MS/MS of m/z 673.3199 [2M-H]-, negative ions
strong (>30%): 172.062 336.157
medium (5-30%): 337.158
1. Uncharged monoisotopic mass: 337.1638
2. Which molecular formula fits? C16H23N3O5
3. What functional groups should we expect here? carboxylic acid; amide
4. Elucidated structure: CCc1n[nH]c(=O)c(CNC(=O)C2CC(C)C(C(=O)O)O2)c1CC
5. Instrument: Bruker timsTOF Pro 2
6. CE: 40 eV
7. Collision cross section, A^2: 239.2
